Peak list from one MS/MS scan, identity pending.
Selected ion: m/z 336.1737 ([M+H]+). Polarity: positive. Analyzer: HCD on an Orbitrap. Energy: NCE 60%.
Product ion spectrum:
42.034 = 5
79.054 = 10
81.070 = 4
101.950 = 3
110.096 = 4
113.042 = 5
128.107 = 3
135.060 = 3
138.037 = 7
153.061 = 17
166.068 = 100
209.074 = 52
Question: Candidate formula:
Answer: C17H25N3O2S
Question: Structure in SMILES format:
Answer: O=C(NCCc1nc2c(s1)CCCC2)N1CCC2(CCO2)CC1
